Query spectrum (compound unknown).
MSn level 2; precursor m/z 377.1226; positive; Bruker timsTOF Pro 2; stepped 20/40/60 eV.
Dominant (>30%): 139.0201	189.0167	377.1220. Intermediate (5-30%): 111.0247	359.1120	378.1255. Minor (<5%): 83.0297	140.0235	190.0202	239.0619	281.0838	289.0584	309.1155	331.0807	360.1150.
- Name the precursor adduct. [M+H]+
- Computed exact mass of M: 376.1147
- Which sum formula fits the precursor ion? C18H16F3N4O2+
- Which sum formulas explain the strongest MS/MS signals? 359.1120 C18H14F3N4O+; 189.0167 C8H4F3O2+; 139.0201 C7H4FO2+
- Deduce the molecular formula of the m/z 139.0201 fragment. C7H4FO2+
- Which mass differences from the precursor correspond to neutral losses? H2O (water) to 359.1120
- Top-ranked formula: C18H15F3N4O2
- Rings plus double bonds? 12
- Which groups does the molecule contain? amide, benzene ring, aryl fluoride
- Record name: 4-(difluoromethoxy)-N-[2-(3-ethyl-1H-1,2,4-triazol-5-yl)phenyl]-3-fluorobenzamide
- Candidate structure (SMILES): CCc1n[nH]c(-c2ccccc2NC(=O)c2ccc(OC(F)F)c(F)c2)n1
